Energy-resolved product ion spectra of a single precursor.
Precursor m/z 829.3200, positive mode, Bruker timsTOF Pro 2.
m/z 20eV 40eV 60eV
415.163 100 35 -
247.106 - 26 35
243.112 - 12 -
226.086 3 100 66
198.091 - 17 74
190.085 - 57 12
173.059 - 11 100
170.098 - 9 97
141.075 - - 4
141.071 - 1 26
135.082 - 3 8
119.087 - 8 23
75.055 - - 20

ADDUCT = [2M+H]+
FRAGMENTS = 243.112 C14H15N2O2+, 226.086 C14H12NO2+, 198.091 C13H12NO+, 75.055 C2H7N2O+
FORMULA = C23H21F3N2O2
SMILES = CC(NC(=O)CNC(=O)Cc1cccc2ccccc12)c1cccc(C(F)(F)F)c1
